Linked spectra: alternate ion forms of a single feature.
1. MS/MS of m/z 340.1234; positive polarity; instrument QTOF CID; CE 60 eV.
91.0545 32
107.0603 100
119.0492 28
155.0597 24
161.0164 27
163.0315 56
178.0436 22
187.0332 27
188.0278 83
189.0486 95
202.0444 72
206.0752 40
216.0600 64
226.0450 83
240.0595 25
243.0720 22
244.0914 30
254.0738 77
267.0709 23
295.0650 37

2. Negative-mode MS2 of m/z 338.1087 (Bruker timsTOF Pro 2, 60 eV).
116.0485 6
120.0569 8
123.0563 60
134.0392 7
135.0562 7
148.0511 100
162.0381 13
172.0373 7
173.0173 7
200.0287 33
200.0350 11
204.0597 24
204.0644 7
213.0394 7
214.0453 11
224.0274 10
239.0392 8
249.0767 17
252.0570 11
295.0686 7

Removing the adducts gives 339.1161 from 340.1234 as [M+H]+, 339.1160 from 338.1087 as [M-H]-.
FORMULA	C17H17N5OS
FRAGMENTS	from the [M-H]- precursor, 173.0173 C9H5N2S-, 148.0511 C7H6N3O-, 135.0562 C7H7N2O-, 123.0563 C6H7N2O-, 120.0569 C6H6N3-
SMILES	Cc1nc(O)c2c(n1)CN(c1ncnc3sc4c(c13)CCCC4)C2
